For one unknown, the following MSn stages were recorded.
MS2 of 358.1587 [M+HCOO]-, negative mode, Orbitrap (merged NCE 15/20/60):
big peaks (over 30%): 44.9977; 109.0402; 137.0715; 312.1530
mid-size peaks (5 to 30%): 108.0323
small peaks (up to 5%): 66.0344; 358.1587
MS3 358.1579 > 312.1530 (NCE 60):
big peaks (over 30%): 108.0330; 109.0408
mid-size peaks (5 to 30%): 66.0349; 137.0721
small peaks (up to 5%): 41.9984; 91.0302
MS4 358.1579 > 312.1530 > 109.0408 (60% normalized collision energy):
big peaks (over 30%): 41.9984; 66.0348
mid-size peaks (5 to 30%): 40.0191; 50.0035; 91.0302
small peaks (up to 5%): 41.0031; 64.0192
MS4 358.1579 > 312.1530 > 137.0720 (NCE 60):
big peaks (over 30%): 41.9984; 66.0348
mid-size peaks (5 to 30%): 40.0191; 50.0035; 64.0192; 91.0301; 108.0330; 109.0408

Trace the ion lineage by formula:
C16H22F2N3O4- -(CH2O2)-> C15H20F2N3O2- -(C10H15F2NO)-> C5H5N2O-
C16H22F2N3O4- -(CH2O2)-> C15H20F2N3O2- -(C8H11F2NO)-> C7H9N2O-
1. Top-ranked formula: C15H21F2N3O2
2. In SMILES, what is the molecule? CCOc1cccc(NC(=O)NC2(C)CCC(F)(F)CC2)n1
